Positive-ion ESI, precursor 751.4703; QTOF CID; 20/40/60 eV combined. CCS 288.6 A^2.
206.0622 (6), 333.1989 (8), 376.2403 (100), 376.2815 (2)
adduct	[2M+H]+
neutral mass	375.2322
formula	C21H30FN3O2
precursor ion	C42H61F2N6O4+
